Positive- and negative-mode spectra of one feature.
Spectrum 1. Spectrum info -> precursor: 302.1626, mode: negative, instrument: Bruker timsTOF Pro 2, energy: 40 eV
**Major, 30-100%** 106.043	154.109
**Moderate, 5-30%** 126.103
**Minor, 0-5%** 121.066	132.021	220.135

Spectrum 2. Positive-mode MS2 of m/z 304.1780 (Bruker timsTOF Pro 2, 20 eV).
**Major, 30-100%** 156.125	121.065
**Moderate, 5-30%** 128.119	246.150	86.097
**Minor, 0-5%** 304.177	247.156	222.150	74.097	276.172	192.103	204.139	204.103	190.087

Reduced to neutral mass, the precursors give 303.1699 from 302.1626 as [M-H]-; 303.1707 from 304.1780 as [M+H]+.
{"formula": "C15H21N5O2", "fragments": "from the [M+H]+ precursor, 156.125 C6H14N5+, 121.065 C8H9O+, 86.097 C5H12N+", "smiles": "COc1ccc(CC(=O)N(Cc2nnn[nH]2)CC(C)C)cc1"}
